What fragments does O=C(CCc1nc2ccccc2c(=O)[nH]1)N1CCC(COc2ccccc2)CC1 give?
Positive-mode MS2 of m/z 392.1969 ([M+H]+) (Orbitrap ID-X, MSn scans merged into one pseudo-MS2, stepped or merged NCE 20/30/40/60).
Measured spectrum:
strong (>30%): 98.096 173.071 192.138 201.066
medium (5-30%): 44.050 54.034 65.039 92.049 120.044 130.065 132.044 155.060
weak (<5%): 42.034 51.023 55.018 56.049 69.070 77.039 84.081 95.049
